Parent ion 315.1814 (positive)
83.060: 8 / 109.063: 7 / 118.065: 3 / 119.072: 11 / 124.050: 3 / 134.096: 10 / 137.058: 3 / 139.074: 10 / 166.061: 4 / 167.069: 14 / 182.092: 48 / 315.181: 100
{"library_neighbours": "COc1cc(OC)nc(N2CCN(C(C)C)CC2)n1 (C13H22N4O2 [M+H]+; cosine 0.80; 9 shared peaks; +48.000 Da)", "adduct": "[M+H]+", "formula": "C17H22N4O2", "precursor_ion": "C17H23N4O2+", "fragments": "182.092 C8H12N3O2+, 167.069 C7H9N3O2+, 139.074 C6H9N3O+, 134.096 C9H12N+, 119.072 C8H9N+", "smiles": "COc1cc(OC)nc(N2CCN(c3cccc(C)c3)CC2)n1", "instrument": "Orbitrap ID-X, MSn scans merged into one pseudo-MS2", "collision_energy": "stepped or merged NCE 15/20/30/40/60"}
